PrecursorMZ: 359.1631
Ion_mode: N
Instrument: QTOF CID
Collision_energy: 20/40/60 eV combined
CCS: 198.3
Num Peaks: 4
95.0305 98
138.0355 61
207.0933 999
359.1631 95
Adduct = [M-H]-
Candidate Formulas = C17H21FN6O2 (-1.7 ppm), C11H29ClN6O3S (-1.8 ppm), C20H28N2S2 (+2.7 ppm), C16H28N2O5S (-4.2 ppm), C18H30Cl2N2O (-8.7 ppm); 67 CHNOPSFCl formulas within 10 ppm
Formula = C17H21FN6O2
Precursor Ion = C17H20FN6O2-
Rdbe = 10
Smiles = CC(NC(=O)N1CCN(C(=O)c2ccc(F)cc2)CC1)c1ncnn1C
Name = 4-(4-fluorobenzoyl)-N-[1-(1-methyl-1H-1,2,4-triazol-5-yl)ethyl]piperazine-1-carboxamide
